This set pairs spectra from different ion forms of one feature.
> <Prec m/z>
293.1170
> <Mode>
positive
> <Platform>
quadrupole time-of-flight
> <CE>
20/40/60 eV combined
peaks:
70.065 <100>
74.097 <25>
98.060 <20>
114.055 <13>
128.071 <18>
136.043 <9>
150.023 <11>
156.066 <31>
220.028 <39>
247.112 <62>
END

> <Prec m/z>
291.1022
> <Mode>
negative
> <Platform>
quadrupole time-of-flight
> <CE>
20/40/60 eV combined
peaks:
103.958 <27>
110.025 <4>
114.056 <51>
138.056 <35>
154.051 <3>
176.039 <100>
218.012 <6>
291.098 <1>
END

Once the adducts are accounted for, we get 292.1097 from 293.1170 as [M+H]+; 292.1095 from 291.1022 as [M-H]-.
formula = C11H20N2O5S
fragments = from the [M+H]+ precursor, 247.112 C10H19N2O3S+; 220.028 C7H10NO5S+; 156.066 C7H10NO3+; 74.097 C4H12N+; 70.065 C4H8N+
smiles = O=S(=O)(CC(=O)N1CCCC1C(=O)O)N(CC)CC
name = (2R)-1-[2-(diethylsulfamoyl)acetyl]pyrrolidine-2-carboxylic acid
